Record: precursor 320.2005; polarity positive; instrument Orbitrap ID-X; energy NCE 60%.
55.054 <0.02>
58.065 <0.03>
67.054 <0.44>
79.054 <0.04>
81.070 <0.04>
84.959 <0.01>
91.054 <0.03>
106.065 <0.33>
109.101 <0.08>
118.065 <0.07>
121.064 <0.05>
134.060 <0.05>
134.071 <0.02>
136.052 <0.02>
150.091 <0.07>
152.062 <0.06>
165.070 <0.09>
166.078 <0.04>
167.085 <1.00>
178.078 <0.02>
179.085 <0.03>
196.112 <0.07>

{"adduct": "[M+H]+", "candidate_formulas": "C22H25NO (-1.2 ppm), C14H27ClFN5 (-2.1 ppm), C15H22FN7 (+3.6 ppm); 9 CHNOPSFCl formulas within 5 ppm", "formula": "C22H25NO", "fragments": "196.112 C14H14N+, 167.085 C13H11+, 165.070 C13H9+, 150.091 C9H12NO+, 118.065 C8H8N+, 109.101 C8H13+, 106.065 C7H8N+, 67.054 C5H7+", "groups": "amide; benzene ring", "smiles": "O=C(NCCC1=CCCCC1)C(c1ccccc1)c1ccccc1"}
